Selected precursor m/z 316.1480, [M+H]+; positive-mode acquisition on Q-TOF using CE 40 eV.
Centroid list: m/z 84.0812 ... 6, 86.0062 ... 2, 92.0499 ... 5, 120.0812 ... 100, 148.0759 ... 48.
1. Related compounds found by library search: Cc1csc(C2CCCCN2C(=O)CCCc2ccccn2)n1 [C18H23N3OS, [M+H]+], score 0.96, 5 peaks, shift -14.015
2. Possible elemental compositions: C9H23ClFN7S (-0.3 ppm), C17H21N3OS (+0.6 ppm), C11H21ClF3N5 (-9.6 ppm); 35 CHNOPSFCl formulas within 10 ppm
3. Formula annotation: C17H21N3OS
4. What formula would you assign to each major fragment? 148.0759 C9H10NO+; 120.0812 C8H10N+; 92.0499 C6H6N+; 84.0812 C5H10N+
5. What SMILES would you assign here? O=C(CCCc1ccccn1)N1CCCCC1c1nccs1
